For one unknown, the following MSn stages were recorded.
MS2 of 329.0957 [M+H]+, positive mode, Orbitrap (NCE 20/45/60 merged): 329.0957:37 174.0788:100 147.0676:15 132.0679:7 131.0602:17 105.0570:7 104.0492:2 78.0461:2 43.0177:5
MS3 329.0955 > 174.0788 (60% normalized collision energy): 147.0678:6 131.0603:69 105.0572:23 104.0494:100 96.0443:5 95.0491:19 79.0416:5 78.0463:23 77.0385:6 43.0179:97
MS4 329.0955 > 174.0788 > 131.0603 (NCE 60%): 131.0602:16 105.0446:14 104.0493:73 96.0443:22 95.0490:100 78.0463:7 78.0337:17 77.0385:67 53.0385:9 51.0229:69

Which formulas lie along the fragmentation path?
C17H17N2O3S+ -(C7H7O2S)-> C10H10N2O+ -(C2H3O)-> C8H7N2+
Provide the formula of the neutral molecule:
C17H16N2O3S
Structure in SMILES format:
Cc1ncc(-c2ccc(NS(=O)(=O)c3ccccc3C)cc2)o1
